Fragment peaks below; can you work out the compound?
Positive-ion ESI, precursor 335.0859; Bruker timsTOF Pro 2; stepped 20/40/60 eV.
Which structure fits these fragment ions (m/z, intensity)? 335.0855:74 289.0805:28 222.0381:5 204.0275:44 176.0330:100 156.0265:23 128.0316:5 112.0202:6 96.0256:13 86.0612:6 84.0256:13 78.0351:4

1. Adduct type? [M+H]+
2. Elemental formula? C13H13F3N2O5
3. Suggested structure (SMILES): c1ccc(OCC(F)(F)F)c(C(=O)N2CCOC(C(=O)O)C2)n1
